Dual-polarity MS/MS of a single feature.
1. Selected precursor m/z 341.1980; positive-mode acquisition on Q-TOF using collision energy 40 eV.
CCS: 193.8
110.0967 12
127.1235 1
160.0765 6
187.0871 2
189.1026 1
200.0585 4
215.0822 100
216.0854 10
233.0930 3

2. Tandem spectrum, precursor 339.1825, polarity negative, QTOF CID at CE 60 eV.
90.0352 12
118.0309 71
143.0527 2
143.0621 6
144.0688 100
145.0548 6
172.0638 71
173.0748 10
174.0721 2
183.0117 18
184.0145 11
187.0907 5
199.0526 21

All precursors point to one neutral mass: 340.1907 from 341.1980 as [M+H]+, 340.1898 from 339.1825 as [M-H]-.
1. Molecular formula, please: C19H24N4O2
2. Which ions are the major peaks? from the [M-H]- precursor, 199.0526 C11H7N2O2-; 173.0748 C10H9N2O-; 172.0638 C10H8N2O-; 144.0688 C9H8N2-; 90.0352 C6H4N-
3. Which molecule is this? N-{6-azaspiro[2.5]octan-1-yl}-2-(3-methoxyphenyl)-5-methyl-1H-imidazole-4-carboxamide
4. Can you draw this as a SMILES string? COc1cccc(-c2nc(C(=O)NC3CC34CCNCC4)c(C)[nH]2)c1
